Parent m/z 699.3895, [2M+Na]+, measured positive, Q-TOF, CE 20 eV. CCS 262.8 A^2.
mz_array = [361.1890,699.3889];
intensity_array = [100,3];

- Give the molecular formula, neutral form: C21H26N2O2
